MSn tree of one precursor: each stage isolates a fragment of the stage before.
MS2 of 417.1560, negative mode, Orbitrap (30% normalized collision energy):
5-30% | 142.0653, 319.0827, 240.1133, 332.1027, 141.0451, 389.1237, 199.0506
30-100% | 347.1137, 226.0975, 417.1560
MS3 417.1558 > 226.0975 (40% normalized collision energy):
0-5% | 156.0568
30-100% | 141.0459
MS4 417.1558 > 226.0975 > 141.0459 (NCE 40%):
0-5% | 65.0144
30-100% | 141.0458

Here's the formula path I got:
C23H21N4O4- -(C10H9NO3)-> C13H12N3O- -(C4H7NO)-> C9H5N2-
Q: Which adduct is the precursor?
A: [M-H]-
Q: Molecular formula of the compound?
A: C23H22N4O4
Q: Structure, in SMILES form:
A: CCCc1nnc(-c2cc3ccccc3n2CC(=O)Nc2ccc3c(c2)OCCO3)o1
